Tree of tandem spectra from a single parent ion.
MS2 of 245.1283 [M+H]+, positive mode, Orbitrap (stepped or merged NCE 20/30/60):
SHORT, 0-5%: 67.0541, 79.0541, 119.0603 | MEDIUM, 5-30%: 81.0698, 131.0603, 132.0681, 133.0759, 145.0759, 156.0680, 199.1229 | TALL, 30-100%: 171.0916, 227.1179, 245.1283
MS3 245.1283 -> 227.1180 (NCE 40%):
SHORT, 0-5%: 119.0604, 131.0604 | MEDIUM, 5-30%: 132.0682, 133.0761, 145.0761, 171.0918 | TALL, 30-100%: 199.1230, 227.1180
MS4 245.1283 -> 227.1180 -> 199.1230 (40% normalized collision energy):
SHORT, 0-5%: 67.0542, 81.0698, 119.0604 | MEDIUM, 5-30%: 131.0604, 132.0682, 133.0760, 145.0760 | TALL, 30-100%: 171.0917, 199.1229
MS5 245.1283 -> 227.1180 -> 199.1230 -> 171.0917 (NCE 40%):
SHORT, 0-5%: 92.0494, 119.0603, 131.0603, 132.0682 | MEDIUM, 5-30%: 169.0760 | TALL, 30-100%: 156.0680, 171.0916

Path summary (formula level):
C14H17N2O2+ -(H2O)-> C14H15N2O+ -(CO)-> C13H15N2+ -(C2H4)-> C11H11N2+
Q: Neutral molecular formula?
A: C14H16N2O2
Q: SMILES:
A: O=C(O)C1CCCCC1c1nc2ccccc2[nH]1
